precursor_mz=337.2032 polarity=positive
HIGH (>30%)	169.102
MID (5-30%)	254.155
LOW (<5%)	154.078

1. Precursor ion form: [M+H]+
2. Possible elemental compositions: C20H24N4O (+2.7 ppm), C10H25FN10S (-2.7 ppm), C10H22F2N10O (+3.9 ppm), C16H30ClFN2O2 (-6.1 ppm); 25 CHNOPSFCl formulas within 10 ppm
3. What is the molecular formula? C20H24N4O
4. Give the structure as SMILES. N1(Cc2c(CC)ccc3ccccc23)CCOCC1c1ncnn1C
5. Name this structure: 4-[(2-ethylnaphthalen-1-yl)methyl]-3-(1-methyl-1H-1,2,4-triazol-5-yl)morpholine
6. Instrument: Bruker timsTOF Pro 2
7. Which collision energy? 20 eV
8. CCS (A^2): 178.1
